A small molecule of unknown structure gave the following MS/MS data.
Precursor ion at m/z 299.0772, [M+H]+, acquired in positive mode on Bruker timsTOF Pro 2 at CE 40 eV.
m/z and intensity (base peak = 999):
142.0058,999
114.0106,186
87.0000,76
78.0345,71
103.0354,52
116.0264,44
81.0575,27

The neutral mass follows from [M+H]+ as 299.0772 - 1.0073 = 298.0699 Da.
With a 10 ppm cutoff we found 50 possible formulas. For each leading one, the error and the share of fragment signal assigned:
C12H12F2N4OS -0.2 ppm, 100%
C11H14ClF3N2O2 +1.1 ppm, 100%
C9H11ClN8O2 +1.9 ppm, 100%
C9H10F4N4O3 +3.4 ppm, 100%
C12H9F3N4O2 +7.3 ppm, 100%
Spectrum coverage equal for C11H14ClF3N2O2 and C9H11ClN8O2. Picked C11H14ClF3N2O2, +1.1 ppm, RDBE 4.
Working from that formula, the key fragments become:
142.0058 C6H5ClNO+, loss of C5H10F3NO
116.0264 C5H7ClN+, loss of C6H8F3NO2
114.0106 C5H5ClN+, loss of C6H10F3NO2
103.0354 C5H5F2+, loss of C6H10ClFN2O2
Substructures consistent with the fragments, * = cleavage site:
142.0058 *C(=O)c1cc(Cl)cn1C
116.0264 *c1cc(Cl)cn1C
114.0106 *c1cc(Cl)cn1C
Match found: C11H14ClF3N2O2 / CCC(NC(=O)c1cc(Cl)cn1C)C(O)C(F)(F)F
